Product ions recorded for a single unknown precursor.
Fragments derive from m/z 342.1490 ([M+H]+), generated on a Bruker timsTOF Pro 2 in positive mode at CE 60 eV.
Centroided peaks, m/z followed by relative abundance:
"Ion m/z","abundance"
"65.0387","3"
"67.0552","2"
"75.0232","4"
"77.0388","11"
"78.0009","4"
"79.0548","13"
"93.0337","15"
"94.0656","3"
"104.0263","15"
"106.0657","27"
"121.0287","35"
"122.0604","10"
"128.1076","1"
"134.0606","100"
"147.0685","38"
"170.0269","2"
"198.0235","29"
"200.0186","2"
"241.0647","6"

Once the [M+H]+ adduct is accounted for, M = 342.1490 - 1.0073 = 341.1417 Da.
Elemental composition C15H23N3O4S (+2.3 ppm, RDBE 6), picked from 54 formulas within 10 ppm.
Fragment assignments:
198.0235 C8H8NO3S+, loss of C7H16N2O
147.0685 C9H9NO+, loss of C6H15N2O3S
134.0606 C8H8NO+, loss of C7H16N2O3S
106.0657 C7H8N+, loss of C8H16N2O4S
93.0337 C6H5O+, loss of C9H19N3O3S
79.0548 C6H7+, loss of C9H17N3O4S
77.0388 C6H5+, loss of C9H19N3O4S; phenyl
Give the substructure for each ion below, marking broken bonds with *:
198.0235 *C(=O)c1ccc(S(=O)(=O)NC)cc1
147.0685 *CCNC(=O)c1ccc(*)cc1
134.0606 *CNC(=O)c1ccc(*)cc1
79.0548 *c1ccc(*)cc1
Structure: CNS(=O)(=O)c1ccc(C(=O)NCCN2CCOC(C)C2)cc1 (C15H23N3O4S).
